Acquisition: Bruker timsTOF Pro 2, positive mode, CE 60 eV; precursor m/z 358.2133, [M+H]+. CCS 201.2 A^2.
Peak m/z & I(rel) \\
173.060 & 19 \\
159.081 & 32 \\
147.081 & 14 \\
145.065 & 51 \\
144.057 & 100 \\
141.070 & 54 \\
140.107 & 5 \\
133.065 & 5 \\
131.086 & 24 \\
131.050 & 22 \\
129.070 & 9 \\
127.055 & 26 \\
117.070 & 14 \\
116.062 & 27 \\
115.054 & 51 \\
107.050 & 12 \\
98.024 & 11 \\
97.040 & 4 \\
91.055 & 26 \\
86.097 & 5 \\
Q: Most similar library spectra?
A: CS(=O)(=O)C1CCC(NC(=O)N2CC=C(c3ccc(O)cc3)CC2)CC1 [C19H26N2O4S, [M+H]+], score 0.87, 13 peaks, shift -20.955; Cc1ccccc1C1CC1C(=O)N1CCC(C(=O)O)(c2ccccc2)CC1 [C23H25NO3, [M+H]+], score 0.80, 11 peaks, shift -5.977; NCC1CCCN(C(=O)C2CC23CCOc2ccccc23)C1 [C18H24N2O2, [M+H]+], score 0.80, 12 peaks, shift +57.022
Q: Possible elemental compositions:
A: C15H30F3N3OS (-0.4 ppm), C20H27N3O3 (+2.2 ppm), C14H29F2N3O5 (-4.2 ppm), C15H25F2N7O (-8.0 ppm), C14H32ClN3O5 (+8.3 ppm); 41 CHNOPSFCl formulas within 10 ppm
Q: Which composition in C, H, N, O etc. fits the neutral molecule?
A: C20H27N3O3
Q: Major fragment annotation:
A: 159.081 C11H11O+; 145.065 C10H9O+; 141.070 C11H9+; 131.086 C10H11+; 127.055 C10H7+; 116.062 C9H8+; 115.054 C9H7+; 91.055 C7H7+
Q: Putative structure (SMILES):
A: O=C(CCNC(=O)N1CC=C(c2ccc(O)cc2)CC1)NC1CCCC1
